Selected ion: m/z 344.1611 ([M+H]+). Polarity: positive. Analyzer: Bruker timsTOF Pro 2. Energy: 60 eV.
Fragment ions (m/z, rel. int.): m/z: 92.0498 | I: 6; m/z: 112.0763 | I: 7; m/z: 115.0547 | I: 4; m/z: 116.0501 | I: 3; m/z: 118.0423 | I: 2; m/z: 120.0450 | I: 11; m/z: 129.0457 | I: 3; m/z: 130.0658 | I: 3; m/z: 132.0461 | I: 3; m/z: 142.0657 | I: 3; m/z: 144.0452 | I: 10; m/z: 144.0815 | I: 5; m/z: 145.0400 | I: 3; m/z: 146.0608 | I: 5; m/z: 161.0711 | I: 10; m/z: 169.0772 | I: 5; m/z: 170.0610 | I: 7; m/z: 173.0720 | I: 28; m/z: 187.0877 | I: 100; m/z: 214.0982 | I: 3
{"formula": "C18H21N3O4", "smiles": "c12ccccc1nc(CCCC(=O)NC1CCC(C(=O)O)C1)[nH]c2=O"}
